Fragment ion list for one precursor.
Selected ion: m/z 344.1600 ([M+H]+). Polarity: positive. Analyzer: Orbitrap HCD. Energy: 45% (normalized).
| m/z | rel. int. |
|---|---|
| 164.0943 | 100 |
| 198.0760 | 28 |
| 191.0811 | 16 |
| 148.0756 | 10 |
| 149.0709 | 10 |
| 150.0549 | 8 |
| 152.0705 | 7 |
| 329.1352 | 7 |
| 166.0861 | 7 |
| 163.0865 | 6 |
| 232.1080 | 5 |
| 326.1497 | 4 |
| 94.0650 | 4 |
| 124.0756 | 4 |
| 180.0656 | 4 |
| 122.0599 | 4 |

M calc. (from [M+H]+): 344.1600 - 1.0073 = 343.1527 Da
Candidates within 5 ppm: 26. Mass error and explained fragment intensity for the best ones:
C18H21N3O4 -1.4 ppm, 97%
C12H22N7O3P +1.6 ppm, 86%
C15H22FN3O5 -4.7 ppm, 92%
Fragment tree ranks C18H21N3O4 first (-1.4 ppm, RDBE 10).
Here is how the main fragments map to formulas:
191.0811 C10H11N2O2+, loss of C8H11NO2
164.0943 C9H12N2O+, loss of C9H10NO3
150.0549 C8H8NO2+, loss of C10H14N2O2
149.0709 C8H9N2O+, loss of C10H13NO3
148.0756 C9H10NO+, loss of C9H12N2O3
Substructure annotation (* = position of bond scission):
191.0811 *C(=O)Nc1ccc2c(c1)N(C)CCO2
164.0943 *Nc1ccc2c(c1)N(C)CCO2
150.0549 *c1coc(C2CCOCC2)n1
149.0709 *Nc1ccc2c(c1)N(*)CCO2
Spectrum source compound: CN1CCOc2ccc(NC(=O)c3coc(C4CCOCC4)n3)cc21, C18H21N3O4.
